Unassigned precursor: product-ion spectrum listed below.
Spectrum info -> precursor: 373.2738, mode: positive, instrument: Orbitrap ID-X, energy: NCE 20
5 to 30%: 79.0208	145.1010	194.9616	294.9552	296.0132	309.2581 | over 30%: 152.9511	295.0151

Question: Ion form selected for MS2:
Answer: [M+H-H2O]+
Question: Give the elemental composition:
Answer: C24H38O4
Question: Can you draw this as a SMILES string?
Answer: CC(CCC(=O)O)C1CCC2C3CCC4CC(O)CCC4(C)C3CC(=O)C12C
Question: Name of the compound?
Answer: 12-Ketolithocholic acid
